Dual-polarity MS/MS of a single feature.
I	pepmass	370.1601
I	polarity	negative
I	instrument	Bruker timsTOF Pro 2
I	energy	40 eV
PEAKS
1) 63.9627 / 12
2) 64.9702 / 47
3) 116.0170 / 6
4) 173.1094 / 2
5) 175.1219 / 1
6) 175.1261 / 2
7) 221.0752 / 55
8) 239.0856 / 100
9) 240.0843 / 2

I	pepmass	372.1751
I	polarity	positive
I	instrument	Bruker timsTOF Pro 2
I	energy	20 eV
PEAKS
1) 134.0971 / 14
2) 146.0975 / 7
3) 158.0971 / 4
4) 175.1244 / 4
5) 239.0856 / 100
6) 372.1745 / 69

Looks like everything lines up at 371.1674 from 370.1601 as [M-H]-; 371.1678 from 372.1751 as [M+H]+ neutral.
Q: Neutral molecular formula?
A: C20H25N3O2S
Q: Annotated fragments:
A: from the [M+H]+ precursor, 175.1244 C11H15N2+, 158.0971 C11H12N+, 146.0975 C10H12N+, 134.0971 C9H12N+
Q: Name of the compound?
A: N-[(1-phenylpyrrolidin-3-yl)methyl]-1,2,3,4-tetrahydroisoquinoline-2-sulfonamide
Q: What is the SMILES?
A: O=S(=O)(NCC1CCN(c2ccccc2)C1)N1CCc2ccccc2C1
